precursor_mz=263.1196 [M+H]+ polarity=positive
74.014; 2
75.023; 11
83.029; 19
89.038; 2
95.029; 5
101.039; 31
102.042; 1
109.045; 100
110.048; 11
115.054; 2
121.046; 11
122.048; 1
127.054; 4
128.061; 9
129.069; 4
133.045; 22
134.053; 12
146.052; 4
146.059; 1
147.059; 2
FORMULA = C14H15FN2O2
FRAGMENTS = 133.045 C9H6F+, 109.045 C7H6F+, 101.039 C8H5+
DIAGNOSTIC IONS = 109.045 = fluorobenzyl
SMILES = n1c(COC)noc1C1(c2cccc(F)c2)CCC1
INSTRUMENT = Bruker timsTOF Pro 2
COLLISION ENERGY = 60 eV
CCS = 155.1
